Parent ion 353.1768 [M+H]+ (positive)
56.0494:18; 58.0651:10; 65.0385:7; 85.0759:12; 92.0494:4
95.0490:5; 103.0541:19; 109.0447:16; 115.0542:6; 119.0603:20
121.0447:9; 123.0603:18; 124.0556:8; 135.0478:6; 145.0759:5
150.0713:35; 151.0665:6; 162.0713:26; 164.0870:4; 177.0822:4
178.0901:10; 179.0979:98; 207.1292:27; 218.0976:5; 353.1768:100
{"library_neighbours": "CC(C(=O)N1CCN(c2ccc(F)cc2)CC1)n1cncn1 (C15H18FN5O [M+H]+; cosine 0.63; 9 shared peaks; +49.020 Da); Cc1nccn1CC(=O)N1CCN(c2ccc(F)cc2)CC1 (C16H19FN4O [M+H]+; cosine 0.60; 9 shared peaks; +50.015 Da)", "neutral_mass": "352.1699", "formula": "C20H21FN4O", "fragments": "207.1292 C12H16FN2+; 179.0979 C10H12FN2+; 150.0713 C9H9FN+", "groups": "amide, secondary amine, benzene ring, piperazine, imidazole, aryl fluoride", "smiles": "CC(C(=O)N1CCNC(c2cccc(F)c2)C1)n1cnc2ccccc21", "instrument": "Orbitrap ID-X, MSn scans merged into one pseudo-MS2", "collision_energy": "merged NCE 20/40/45/60"}
